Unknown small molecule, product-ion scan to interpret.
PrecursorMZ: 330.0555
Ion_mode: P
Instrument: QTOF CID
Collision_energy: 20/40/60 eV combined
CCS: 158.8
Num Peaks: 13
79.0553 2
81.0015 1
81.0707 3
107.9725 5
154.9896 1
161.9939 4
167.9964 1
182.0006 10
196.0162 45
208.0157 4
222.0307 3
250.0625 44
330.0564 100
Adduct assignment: [M+H]+. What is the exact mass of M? 329.0480. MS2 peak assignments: 250.0625 C9H11F3N3S+; 208.0157 C6H5F3N3S+; 196.0162 C5H5F3N3S+; 182.0006 C4H3F3N3S+. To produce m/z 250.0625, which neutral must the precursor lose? CH4O2S. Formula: C10H14F3N3O2S2. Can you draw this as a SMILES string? CS(=O)(=O)C1CCCN(c2nc(C(F)(F)F)ns2)CC1.
